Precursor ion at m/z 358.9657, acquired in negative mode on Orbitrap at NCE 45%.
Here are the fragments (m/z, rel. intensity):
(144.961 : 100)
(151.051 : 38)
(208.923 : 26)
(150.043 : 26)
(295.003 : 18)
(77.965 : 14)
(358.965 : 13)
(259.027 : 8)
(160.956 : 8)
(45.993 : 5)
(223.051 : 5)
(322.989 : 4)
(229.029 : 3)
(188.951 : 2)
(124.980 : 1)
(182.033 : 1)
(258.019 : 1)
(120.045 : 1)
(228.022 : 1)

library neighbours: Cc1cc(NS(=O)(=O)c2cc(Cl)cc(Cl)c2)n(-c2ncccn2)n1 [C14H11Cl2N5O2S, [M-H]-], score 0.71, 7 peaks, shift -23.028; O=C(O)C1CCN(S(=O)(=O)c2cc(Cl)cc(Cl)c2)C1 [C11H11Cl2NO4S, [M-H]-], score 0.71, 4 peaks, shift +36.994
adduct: [M-H]-
neutral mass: 359.9738
candidate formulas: C17H6F2O3S2 (+0.9 ppm), C13H10Cl2N2O4S (-2.4 ppm), C16H5FO7S (-2.8 ppm), C10H13ClO8S2 (-2.9 ppm), C13H5N4O5PS (+3.2 ppm); 72 CHNOPSFCl formulas within 5 ppm
formula: C13H10Cl2N2O4S
precursor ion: C13H9Cl2N2O4S-
fragments: 208.923 C6H3Cl2O2S-, 151.051 C7H7N2O2-, 150.043 C7H6N2O2-, 144.961 C6H3Cl2-, 77.965 NO2S-
smiles: Cc1cc([N+](=O)[O-])ccc1NS(=O)(=O)c1cc(Cl)ccc1Cl
